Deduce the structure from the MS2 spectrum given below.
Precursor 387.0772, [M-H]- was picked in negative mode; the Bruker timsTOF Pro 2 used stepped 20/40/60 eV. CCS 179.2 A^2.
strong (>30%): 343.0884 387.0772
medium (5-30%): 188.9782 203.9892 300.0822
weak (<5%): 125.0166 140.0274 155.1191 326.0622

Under [M-H]-, neutral M equals 387.0772 + 1.0073 = 388.0845 Da.
Elemental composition C16H21ClN2O5S (-3.8 ppm, RDBE 7), picked from 188 formulas within 10 ppm.
Identify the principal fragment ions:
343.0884 C15H20ClN2O3S-, loss of carbon dioxide (CO2)
326.0622 C15H17ClNO3S-, loss of CH3NO2
300.0822 C14H19ClNO2S-, loss of C2HNO3
203.9892 C7H7ClNO2S-, loss of C9H13NO3
188.9782 C7H6ClO2S-, loss of C9H14N2O3
125.0166 C7H6Cl-, loss of C9H14N2O5S
Give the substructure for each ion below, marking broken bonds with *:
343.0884 *c1cc(Cl)cc(S(=O)(=O)N2CCCC(CC(N)=O)CC2)c1C
300.0822 *CC1CCCN(S(=O)(=O)c2cc(Cl)cc(*)c2C)CC1
188.9782 *c1cc(Cl)cc(S(*)(=O)=O)c1C
125.0166 *c1cc(Cl)cc(*)c1C
Conclusion: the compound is Cc1c(C(=O)O)cc(Cl)cc1S(=O)(=O)N1CCCC(CC(N)=O)CC1, formula C16H21ClN2O5S.
The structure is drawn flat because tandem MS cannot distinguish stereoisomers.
